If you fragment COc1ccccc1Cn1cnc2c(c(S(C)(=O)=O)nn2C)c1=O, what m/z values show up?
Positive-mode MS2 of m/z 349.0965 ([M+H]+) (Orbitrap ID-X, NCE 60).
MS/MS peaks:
strong (>30%): 91.0539 [C7H7+]
medium (5-30%): 109.0644 [C7H9O+] 121.0645 [C8H9O+] 93.0695 [C7H9+] 119.0600
weak (<5%): 107.0488 [C7H7O+] 65.0383 [C5H5+]
